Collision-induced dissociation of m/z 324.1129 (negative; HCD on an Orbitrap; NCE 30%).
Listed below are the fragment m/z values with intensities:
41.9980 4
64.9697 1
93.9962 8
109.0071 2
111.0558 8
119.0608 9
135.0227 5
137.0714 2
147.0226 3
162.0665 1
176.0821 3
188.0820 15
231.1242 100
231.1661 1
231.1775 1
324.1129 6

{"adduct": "[M-H]-", "neutral_mass": "325.1209", "candidate_formulas": "C8H19F4N5O2S (+1.9 ppm), C12H23NO7S (+2.0 ppm), C13H19N5O3S (-2.1 ppm), C13H16F5N3O (-3.6 ppm); 20 CHNOPSFCl formulas within 5 ppm", "formula": "C13H19N5O3S", "fragments": "231.1242 C12H15N4O-, 147.0226 C4H7N2O2S-, 135.0227 C3H7N2O2S-, 119.0608 C7H7N2-, 111.0558 C5H7N2O-, 93.9962 CH4NO2S-, 41.9980 CNO-", "diagnostic_ions": "41.9980 = cyanate", "smiles": "CNS(=O)(=O)N1CCN(C(=O)c2ccnc(C3CC3)n2)CC1"}
